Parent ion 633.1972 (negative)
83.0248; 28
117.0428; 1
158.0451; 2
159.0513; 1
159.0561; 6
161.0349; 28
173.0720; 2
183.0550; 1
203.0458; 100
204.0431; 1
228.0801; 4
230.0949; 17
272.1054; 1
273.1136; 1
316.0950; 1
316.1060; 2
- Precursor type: [2M-H]-
- Determine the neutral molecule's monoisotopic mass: 317.1012
- Formula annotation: C15H15N3O5
- Parent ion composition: C30H29N6O10-
- Peak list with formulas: 230.0949 C12H12N3O2-, 159.0561 C9H7N2O-, 83.0248 C3H3N2O-
- Which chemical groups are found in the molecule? carboxylic acid; amide; benzene ring; morpholine
- Output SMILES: Cc1nc(-c2cccc(C(=O)N3CCOCC3C(=O)O)c2)no1
- MS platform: Bruker timsTOF Pro 2
- Energy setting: 60 eV
- CCS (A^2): 229.3
